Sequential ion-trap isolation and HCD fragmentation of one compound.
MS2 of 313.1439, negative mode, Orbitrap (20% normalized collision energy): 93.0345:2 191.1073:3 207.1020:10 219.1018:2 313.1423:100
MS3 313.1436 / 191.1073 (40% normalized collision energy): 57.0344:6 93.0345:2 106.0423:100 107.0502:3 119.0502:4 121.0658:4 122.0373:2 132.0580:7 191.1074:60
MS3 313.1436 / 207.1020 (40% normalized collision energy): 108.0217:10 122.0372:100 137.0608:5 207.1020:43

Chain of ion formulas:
C19H21O4-, minus C7H6O2 gives C12H15O2-
C19H21O4-, minus C7H6O gives C12H15O3-
PRECURSOR_TYPE: [M-H]-. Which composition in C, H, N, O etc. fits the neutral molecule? C19H22O4. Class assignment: Linear diarylheptanoids. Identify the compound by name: 1-(3,4-dihydroxyphenyl)-7-(4-hydroxyphenyl)heptan-3-one. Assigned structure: O=C(CCCCc1ccc(O)cc1)CCc1ccc(O)c(O)c1.
